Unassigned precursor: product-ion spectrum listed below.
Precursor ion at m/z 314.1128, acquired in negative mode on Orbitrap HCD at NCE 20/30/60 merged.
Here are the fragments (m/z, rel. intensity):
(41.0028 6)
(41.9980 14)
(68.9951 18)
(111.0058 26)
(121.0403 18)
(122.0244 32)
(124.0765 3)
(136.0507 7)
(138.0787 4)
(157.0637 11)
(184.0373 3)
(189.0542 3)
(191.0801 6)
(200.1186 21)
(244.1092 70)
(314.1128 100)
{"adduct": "[M-H]-", "neutral_mass": "315.1195", "precursor_ion": "C14H15F3N3O2-", "fragments": "244.1092 C13H14N3O2-, 200.1186 C12H14N3-, 111.0058 C3H2F3O-", "diagnostic_ions": "41.9980 = cyanate", "formula": "C14H16F3N3O2", "rdbe": "7", "groups": "amide, alcohol, pyridine, trifluoromethyl", "smiles": "FC(F)(F)C1(O)CC(CC(C)C)=NN1C(=O)c1ccncc1", "name": "3-isobutyl-1-isonicotinoyl-5-(trifluoromethyl)-4,5-dihydro-1H-pyrazol-5-ol"}
